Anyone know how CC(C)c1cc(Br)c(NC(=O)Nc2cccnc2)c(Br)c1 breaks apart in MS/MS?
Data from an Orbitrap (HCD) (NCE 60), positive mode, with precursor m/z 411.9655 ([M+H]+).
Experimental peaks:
# m/z (Th)	RA	ion
121.0395	100	C6H5N2O+
95.0602	23	C5H7N2+
68.0493	3
96.0442	3
